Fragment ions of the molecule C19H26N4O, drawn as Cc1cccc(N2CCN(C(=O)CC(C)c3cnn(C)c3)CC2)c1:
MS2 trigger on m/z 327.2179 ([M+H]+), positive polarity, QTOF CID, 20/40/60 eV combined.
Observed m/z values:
strong (>30%): 177.1390 [C11H17N2+] 109.0764 [C6H9N2+]
medium (5-30%): 327.2178 [C19H27N4O+] 134.0970 [C9H12N+]
weak (<5%): 175.1226 [C11H15N2+] 105.0724 68.0502 [C4H6N+]
CCS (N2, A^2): 248.0
